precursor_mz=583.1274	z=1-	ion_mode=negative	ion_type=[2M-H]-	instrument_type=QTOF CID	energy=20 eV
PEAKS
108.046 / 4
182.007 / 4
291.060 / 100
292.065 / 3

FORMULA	C11H11F3N2O4
GROUPS	carboxylic acid, amide, trifluoromethyl
NAME	3-[(5-cyclopropyl-1,2-oxazol-3-yl)formamido]-4,4,4-trifluorobutanoic acid
SMILES	O=C(O)CC(NC(=O)c1cc(C2CC2)on1)C(F)(F)F
